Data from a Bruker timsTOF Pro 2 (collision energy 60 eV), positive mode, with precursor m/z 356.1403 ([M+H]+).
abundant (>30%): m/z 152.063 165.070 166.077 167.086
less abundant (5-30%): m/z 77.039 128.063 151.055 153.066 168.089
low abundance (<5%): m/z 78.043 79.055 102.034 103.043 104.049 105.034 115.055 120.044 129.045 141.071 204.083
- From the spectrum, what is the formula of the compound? C22H17N3O2
- Top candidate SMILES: O=C(Nc1nonc1-c1ccccc1)C(c1ccccc1)c1ccccc1
